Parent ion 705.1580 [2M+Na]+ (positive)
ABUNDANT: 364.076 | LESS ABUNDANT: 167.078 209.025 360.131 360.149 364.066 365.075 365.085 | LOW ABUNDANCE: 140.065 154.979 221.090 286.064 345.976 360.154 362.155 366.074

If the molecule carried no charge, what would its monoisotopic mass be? 341.0846. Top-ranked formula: C14H16FN3O4S. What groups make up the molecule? sulfonamide; benzene ring; aryl fluoride. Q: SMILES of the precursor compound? Cc1noc(C2OCCC2CNS(=O)(=O)c2ccccc2F)n1. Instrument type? Bruker timsTOF Pro 2. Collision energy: 60 eV. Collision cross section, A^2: 246.6.
